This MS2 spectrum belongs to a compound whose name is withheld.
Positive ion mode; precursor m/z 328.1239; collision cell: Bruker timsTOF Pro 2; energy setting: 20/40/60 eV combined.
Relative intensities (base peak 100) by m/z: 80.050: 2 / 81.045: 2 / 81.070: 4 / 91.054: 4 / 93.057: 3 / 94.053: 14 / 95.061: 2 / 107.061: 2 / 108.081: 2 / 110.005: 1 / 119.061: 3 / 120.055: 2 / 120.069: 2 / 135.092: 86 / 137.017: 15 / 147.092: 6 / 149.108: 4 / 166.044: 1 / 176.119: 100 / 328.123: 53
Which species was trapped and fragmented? [M+H]+. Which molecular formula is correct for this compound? C16H17N5OS. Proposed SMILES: c1cc(-c2noc(CN3CCc4c(ncn4C4CC4)C3)n2)cs1.
